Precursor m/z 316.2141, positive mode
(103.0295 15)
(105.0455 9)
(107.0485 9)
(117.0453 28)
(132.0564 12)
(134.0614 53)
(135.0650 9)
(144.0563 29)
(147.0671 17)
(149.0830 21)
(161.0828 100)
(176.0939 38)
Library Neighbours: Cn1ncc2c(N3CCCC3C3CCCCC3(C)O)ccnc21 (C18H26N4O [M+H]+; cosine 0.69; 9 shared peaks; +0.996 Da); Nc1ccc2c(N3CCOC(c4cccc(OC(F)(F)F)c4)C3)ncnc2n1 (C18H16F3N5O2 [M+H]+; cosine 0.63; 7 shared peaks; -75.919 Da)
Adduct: [M+H]+
Formula: C17H25N5O
Fragments: 176.0939 C8H10N5+; 161.0828 C8H9N4+; 147.0671 C7H7N4+; 144.0563 C8H6N3+; 132.0564 C7H6N3+
Smiles: c1cc(N)nc2ncnc(N(C)C3CC(OC)C3(CC)CC)c12
Name: N4-(2,2-diethyl-3-methoxycyclobutyl)-N4-methylpyrido[2,3-d]pyrimidine-4,7-diamine
Instrument: Bruker timsTOF Pro 2
Collision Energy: 60 eV
Ccs: 176.2
